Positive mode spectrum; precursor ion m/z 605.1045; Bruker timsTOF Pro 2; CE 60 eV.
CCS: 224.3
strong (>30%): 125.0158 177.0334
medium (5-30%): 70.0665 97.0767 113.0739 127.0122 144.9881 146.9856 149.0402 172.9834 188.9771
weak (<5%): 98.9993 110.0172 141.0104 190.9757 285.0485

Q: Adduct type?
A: [2M+H]+
Q: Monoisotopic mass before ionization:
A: 302.0492
Q: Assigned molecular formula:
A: C12H15ClN2O3S
Q: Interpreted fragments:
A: 188.9771 C7H6ClO2S+, 125.0158 C7H6Cl+, 97.0767 C5H9N2+, 70.0665 C4H8N+
Q: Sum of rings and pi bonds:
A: 6
Q: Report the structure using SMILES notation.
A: Cc1cccc(Cl)c1S(=O)(=O)NC1CCCNC1=O
